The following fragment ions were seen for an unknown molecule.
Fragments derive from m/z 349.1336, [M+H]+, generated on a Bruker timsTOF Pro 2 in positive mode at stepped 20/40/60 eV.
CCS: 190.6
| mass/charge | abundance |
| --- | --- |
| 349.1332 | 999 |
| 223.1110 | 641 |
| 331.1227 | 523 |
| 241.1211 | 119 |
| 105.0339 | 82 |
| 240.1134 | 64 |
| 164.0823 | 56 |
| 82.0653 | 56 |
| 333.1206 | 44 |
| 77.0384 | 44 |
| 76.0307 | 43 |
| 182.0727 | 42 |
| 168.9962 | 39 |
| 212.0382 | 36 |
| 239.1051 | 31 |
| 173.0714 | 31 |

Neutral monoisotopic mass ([M+H]+): 349.1336 - 1.0073 = 348.1263 Da
Of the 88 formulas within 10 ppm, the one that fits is C16H20N4O3S (+2.0 ppm, RDBE 9).
Assign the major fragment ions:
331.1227 C16H19N4O2S+, loss of water (H2O)
240.1134 C14H14N3O+, loss of C2H7NO2S
182.0727 C11H8N3+, loss of C5H13NO3S
164.0823 C8H10N3O+, loss of C8H11NO2S
105.0339 C7H5O+, loss of C9H16N4O2S; benzoyl
77.0384 C6H5+, loss of C10H16N4O3S; phenyl
76.0307 C6H4+, loss of C10H17N4O3S
Output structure CN(C)S(=O)(=O)c1cccc(C(=O)Nc2cc(C3CC3)n(C)n2)c1, formula C16H20N4O3S.
